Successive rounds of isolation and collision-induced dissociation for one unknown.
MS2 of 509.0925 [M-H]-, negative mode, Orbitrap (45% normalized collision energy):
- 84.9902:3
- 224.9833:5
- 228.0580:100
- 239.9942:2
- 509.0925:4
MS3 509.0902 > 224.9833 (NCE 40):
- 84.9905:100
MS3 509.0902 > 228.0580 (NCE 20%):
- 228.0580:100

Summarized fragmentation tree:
C24H21ClF3N2O3S- -(C10H10F3NO3S)-> C14H11ClN-
Question: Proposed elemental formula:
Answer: C24H22ClF3N2O3S
Question: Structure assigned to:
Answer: RTC-5
Question: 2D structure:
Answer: O=S(=O)(NCCCN1c2ccccc2CCc2ccc(Cl)cc21)c1ccc(OC(F)(F)F)cc1
